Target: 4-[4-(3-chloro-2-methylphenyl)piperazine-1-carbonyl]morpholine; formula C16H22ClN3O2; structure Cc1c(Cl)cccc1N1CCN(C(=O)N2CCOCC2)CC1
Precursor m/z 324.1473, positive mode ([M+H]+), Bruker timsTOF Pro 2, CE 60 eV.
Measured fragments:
<70.0290, 1.00> C3H4NO+
<114.0554, 0.26> C5H8NO2+
<117.0577, 0.11> C8H7N+
<131.0738, 0.10> C9H9N+
<130.0653, 0.06> C9H8N+
<118.0647, 0.06> C8H8N+
<152.0269, 0.05> C8H7ClN+
<166.0422, 0.04> C9H9ClN+
<168.0577, 0.03> C9H11ClN+
<144.0807, 0.03> C10H10N+
<125.0159, 0.03> C7H6Cl+
<208.0780, 0.02>
<164.0266, 0.02> C9H7ClN+
CCS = 174.4
